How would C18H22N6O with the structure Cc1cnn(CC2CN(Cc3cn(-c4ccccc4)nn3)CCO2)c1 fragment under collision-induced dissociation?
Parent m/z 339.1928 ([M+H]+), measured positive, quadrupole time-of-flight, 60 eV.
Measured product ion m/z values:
77.0394;1.000 C6H5+
95.0607;0.259 C5H7N2+
103.0547;0.557
112.0762;0.207 C6H10NO+
121.0767;0.354 C7H9N2+
128.0498;0.160
130.0656;0.762
139.0873;0.224 C7H11N2O+
Collision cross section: 182.5
